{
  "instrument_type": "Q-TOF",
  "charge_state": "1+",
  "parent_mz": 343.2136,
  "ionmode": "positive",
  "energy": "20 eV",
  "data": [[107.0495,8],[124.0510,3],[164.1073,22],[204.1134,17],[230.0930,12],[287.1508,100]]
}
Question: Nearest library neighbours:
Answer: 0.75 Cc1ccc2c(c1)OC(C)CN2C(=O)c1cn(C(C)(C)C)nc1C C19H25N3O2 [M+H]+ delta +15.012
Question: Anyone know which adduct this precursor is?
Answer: [M+H]+
Question: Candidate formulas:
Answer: C14H29F3N4S (-0.5 ppm), C10H28FN8O2P (+1.9 ppm), C19H26N4O2 (+2.2 ppm), C19H34OS2 (+3.6 ppm), C18H30O6 (+6.1 ppm); 33 CHNOPSFCl formulas within 10 ppm
Question: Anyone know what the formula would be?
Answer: C19H26N4O2
Question: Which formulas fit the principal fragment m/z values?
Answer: 287.1508 C15H19N4O2+, 230.0930 C12H12N3O2+, 204.1134 C11H14N3O+, 164.1073 C10H14NO+, 107.0495 C7H7O+
Question: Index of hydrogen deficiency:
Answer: 9
Question: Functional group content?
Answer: phenol; urea; benzene ring; pyrazole
Question: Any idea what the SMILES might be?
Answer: Cc1cc(NC(=O)N(Cc2cccc(O)c2)C2CC2)n(C(C)(C)C)n1
